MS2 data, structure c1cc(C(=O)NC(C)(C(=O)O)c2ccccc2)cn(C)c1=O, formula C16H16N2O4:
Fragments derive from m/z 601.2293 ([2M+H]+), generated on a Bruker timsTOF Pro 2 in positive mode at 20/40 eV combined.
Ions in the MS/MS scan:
S (above 30% of base peak): [301.120]
M (5-30%): [120.079 136.040 153.065]
